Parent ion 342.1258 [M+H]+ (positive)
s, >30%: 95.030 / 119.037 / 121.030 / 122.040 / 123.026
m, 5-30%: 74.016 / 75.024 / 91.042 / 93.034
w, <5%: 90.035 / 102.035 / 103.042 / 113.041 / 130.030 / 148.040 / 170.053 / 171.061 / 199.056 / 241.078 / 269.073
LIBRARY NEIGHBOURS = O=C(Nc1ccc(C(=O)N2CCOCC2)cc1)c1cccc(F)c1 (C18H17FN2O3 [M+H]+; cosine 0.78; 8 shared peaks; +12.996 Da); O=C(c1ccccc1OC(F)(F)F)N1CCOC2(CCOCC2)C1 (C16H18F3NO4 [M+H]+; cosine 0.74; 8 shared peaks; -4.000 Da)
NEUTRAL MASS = 341.1176
FORMULA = C18H16FN3O3
FRAGMENTS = 122.040 C7H5FN+; 95.030 C6H4F+
GROUPS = amide, benzene ring, aryl fluoride
SMILES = CC(C)Oc1ccc(-c2nonc2NC(=O)c2ccc(F)cc2)cc1
INSTRUMENT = Bruker timsTOF Pro 2
COLLISION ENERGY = 60 eV
CCS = 183.4
